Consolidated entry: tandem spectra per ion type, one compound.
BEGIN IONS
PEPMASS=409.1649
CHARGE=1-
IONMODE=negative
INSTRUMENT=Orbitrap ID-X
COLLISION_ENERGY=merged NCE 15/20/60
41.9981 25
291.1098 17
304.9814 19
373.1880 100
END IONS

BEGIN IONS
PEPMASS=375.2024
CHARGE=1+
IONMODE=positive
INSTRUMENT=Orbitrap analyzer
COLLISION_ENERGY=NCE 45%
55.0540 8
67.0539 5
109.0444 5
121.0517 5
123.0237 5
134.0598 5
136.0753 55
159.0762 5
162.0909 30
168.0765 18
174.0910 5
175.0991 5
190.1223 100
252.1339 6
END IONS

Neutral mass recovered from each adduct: 374.1955 from 409.1649 as [M+Cl]-; 374.1951 from 375.2024 as [M+H]+.
State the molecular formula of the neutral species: C19H26N4O4
Give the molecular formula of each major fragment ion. from the [M+Cl]- precursor, 373.1880 C19H25N4O4-, 41.9981 CNO-
Structure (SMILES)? c1(OC)ccccc1N1CCC(NC(=O)CN2C(=O)NC(C)(C)C2=O)CC1
